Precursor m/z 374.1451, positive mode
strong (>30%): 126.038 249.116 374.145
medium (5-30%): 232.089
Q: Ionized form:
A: [M+H]+
Q: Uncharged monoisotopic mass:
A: 373.1373
Q: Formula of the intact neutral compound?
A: C18H20FN5OS
Q: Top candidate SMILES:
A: CCCc1nc(C(=O)NC(CC)c2nccs2)nn1-c1ccccc1F
Q: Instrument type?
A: Bruker timsTOF Pro 2
Q: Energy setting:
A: 20 eV
Q: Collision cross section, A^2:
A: 193.2
